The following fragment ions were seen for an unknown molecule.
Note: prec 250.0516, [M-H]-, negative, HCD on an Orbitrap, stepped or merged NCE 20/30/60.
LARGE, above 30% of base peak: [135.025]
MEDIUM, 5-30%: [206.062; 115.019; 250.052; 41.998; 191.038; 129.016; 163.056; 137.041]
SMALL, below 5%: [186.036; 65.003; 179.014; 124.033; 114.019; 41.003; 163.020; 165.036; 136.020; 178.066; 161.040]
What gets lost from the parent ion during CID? CO2 (carbon dioxide) to 206.062. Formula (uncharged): C12H10FNO4. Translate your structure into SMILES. CC(NC(=O)c1cc2cc(F)ccc2o1)C(=O)O.
